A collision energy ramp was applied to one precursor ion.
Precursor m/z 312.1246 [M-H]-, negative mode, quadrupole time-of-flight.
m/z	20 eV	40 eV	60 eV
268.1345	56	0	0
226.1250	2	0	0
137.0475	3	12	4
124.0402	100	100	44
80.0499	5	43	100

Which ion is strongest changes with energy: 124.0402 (C6H6NO2-) at the low end, 80.0499 (C5H6N-) at the high end.
Provide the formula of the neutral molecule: C18H19NO4. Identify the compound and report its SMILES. O=C(NCC(c1ccccc1)C1CC1)c1oc(C(=O)O)cc1C.
